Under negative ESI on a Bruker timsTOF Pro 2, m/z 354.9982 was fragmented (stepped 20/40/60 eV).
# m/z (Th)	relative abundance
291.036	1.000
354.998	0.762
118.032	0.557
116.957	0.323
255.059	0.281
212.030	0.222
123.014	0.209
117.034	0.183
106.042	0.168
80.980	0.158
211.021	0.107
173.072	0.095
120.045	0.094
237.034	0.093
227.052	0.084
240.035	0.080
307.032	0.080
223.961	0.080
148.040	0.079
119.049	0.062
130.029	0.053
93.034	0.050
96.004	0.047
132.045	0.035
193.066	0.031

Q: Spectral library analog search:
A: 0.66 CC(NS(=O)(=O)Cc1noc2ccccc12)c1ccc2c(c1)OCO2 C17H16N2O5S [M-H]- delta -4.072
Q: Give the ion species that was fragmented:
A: [M-H]-
Q: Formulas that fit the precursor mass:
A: C14H13ClN2O3S2 (-0.4 ppm), C9H5ClF4N6O3 (+2.0 ppm), C10H13Cl2F3O6 (+3.8 ppm), C8H11F3O10S (+8.4 ppm), C17H9O7P (-8.7 ppm); 164 CHNOPSFCl formulas within 10 ppm
Q: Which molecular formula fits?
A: C14H13ClN2O3S2
Q: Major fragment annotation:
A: 237.034 C10H9N2O3S-, 120.045 C7H6NO-, 117.034 C8H5O-, 116.957 C4H2ClS-, 80.980 C4HS-
Q: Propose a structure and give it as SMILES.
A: o1nc(CS(=O)(=O)NC(C)c2ccc(Cl)s2)c2ccccc12
Q: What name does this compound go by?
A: 1-(1,2-benzoxazol-3-yl)-N-[1-(5-chlorothiophen-2-yl)ethyl]methanesulfonamide
